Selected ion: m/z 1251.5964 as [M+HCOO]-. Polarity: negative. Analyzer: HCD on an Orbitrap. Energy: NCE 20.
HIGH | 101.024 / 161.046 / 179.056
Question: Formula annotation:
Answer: C58H94O26
Question: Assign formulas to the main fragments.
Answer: 179.056 C6H11O6-; 161.046 C6H9O5-; 101.024 C4H5O3-
Question: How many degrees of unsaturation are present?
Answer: 12
Question: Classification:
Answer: Steroidal glycosides
Question: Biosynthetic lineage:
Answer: Terpenoids; Steroids; Pregnane steroids
Question: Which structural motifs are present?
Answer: ester; alcohol; methoxy; glycoside; steroid-type tetracycle
Question: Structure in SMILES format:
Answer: CC=C(C)C(=O)OC1C(C)OC(OC2C(C)OC(OC3CCC4(C)C(=CCC5C4CCC4(C)C(C(C)OC6OC(COC7OC(COC8OC(CO)C(O)C(O)C8O)C(O)C(O)C7O)C(O)C(O)C6O)CCC54O)C3)CC2OC)C(O)C1OC
Question: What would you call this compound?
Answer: Hoodigoside L
Question: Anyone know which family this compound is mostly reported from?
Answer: Apocynaceae
